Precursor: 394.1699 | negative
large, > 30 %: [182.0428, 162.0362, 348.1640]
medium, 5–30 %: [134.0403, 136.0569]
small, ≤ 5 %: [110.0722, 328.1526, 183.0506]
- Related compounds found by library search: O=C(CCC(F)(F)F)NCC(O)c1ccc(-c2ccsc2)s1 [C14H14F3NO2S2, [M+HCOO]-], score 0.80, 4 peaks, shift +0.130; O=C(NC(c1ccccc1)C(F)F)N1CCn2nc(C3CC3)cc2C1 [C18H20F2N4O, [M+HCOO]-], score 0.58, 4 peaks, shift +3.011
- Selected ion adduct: [M+HCOO]-
- Identify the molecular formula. C17H21F2N5O
- What's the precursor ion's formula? C18H22F2N5O3-
- Formula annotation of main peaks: 348.1640 C17H20F2N5O-; 182.0428 C9H6F2NO-; 162.0362 C9H5FNO-; 136.0569 C8H7FN-; 134.0403 C8H5FN-; 110.0722 C5H8N3-
- Proposed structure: Cn1cnnc1C1CCN(C(=O)NCc2ccc(C(F)F)cc2)CC1
- MS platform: Bruker timsTOF Pro 2
- Which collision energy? 40 eV
- Collision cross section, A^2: 191.3
